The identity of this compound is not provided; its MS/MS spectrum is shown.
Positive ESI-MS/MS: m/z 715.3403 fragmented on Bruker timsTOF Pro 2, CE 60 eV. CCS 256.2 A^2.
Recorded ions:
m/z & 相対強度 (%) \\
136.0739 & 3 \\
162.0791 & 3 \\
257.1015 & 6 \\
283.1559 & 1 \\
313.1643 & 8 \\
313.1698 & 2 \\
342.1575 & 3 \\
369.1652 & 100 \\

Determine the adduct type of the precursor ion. [2M+Na]+. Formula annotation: C16H22N6O3. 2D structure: CC1(Cn2cc(C(=O)Nc3cnn(CC4CCCO4)c3)nn2)COC1.
